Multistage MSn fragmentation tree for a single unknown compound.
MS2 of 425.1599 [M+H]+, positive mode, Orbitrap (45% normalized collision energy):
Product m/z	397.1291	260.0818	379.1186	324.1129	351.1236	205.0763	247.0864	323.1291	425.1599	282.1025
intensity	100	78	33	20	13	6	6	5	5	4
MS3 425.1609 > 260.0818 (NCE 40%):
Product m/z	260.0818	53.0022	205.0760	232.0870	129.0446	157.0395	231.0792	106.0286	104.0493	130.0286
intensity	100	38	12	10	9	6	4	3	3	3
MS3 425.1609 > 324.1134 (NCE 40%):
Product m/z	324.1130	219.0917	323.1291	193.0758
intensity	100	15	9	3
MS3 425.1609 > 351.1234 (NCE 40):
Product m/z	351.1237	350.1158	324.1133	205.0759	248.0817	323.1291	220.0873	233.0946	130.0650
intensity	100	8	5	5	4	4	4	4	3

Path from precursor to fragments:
C25H21N4O3+ -(C9H11NO2)-> C16H10N3O+
C25H21N4O3+ -(C3H6O2)-> C22H15N4O+
Best-fit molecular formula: C25H20N4O3. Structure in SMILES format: CCOC(=O)c1cccc(NC(=O)c2cnc(-c3ccccc3)nc2-c2ccncc2)c1. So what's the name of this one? ETHYL 3-[2-PHENYL-4-(PYRIDIN-4-YL)PYRIMIDINE-5-AMIDO]BENZOATE.
